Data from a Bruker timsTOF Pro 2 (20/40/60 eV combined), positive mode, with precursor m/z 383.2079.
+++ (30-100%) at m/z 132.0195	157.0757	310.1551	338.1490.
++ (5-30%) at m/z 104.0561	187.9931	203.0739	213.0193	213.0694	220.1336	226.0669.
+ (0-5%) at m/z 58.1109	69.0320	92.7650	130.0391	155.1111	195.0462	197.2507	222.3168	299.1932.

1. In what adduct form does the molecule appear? [M+H]+
2. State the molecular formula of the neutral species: C21H26N4O3
3. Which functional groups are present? amide, benzene ring
4. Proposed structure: CN(C)C(=O)C1(CNC(=O)c2ccc(-c3nc(C4CC4)no3)cc2)CCCC1
